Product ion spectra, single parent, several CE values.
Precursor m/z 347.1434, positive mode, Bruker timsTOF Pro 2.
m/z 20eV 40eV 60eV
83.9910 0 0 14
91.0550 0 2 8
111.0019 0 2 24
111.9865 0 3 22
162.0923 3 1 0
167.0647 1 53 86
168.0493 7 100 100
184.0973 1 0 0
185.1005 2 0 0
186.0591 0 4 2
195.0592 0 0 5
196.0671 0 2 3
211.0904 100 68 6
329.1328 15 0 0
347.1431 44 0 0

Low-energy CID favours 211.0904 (C10H15N2OS+), whereas high-energy CID favours 168.0493 (C8H10NOS+).
Adduct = [M+H]+
Fragments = 329.1328 C18H21N2O2S+; 211.0904 C10H15N2OS+; 168.0493 C8H10NOS+; 167.0647 C8H11N2S+; 111.9865 C4H2NOS+; 111.0019 C4H3N2S+; 83.9910 C3H2NS+
Formula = C18H22N2O3S
Smiles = CC(C)(C)c1nc(C(=O)N2CCOc3ccccc3C2CO)cs1
